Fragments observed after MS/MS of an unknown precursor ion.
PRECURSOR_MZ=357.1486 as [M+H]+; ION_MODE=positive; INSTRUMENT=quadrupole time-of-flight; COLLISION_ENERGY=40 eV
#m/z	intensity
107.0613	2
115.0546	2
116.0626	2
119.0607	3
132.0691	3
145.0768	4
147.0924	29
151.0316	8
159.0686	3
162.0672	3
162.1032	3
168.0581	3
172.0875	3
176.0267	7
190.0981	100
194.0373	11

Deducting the [M+H]+ adduct from the precursor gives 357.1486 - 1.0073 = 356.1413 Da.
Mass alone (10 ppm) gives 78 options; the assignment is C19H21ClN4O, error +2.6 ppm, RDBE 11.
Proposed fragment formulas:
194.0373 C10H9ClNO+, loss of C9H13N3
190.0981 C10H12N3O+, loss of C9H10ClN
176.0267 C10H7ClN+, loss of C9H15N3O
162.1032 C9H12N3+, loss of C10H10ClNO
151.0316 C9H8Cl+, loss of C10H14N4O
147.0924 C9H11N2+, loss of C10H11ClN2O
145.0768 C9H9N2+, loss of C10H13ClN2O
Each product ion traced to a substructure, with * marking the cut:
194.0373 *C(=O)N1CCc2c(Cl)cccc2C1
190.0981 *C(=O)NC1CCN(c2ccccn2)C1
162.1032 *NC1CCN(c2ccccn2)C1
151.0316 *CCc1c(Cl)cccc1C*
Everything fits 5-chloro-N-[1-(pyridin-2-yl)pyrrolidin-3-yl]-1,2,3,4-tetrahydroisoquinoline-2-carboxamide, C19H21ClN4O, SMILES O=C(NC1CCN(c2ccccn2)C1)N1CCc2c(Cl)cccc2C1.
